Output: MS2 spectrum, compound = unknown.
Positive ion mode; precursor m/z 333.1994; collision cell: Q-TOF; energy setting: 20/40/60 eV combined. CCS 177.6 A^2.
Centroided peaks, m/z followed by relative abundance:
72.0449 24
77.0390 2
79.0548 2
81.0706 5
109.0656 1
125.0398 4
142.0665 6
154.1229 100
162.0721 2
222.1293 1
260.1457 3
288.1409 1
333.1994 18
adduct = [M+H]+
formula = C16H26F2N2O3
smiles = CN(C)C(=O)C1CCCC(NC(=O)C(F)(F)C2(O)CCCC2)C1
